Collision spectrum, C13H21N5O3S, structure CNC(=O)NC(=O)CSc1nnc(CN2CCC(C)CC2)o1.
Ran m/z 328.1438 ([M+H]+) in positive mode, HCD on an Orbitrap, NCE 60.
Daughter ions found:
44.050 (67, C2H6N+), 69.070 (42, C5H9+), 70.065 (130, C4H8N+), 112.112 (999, C7H14N+)
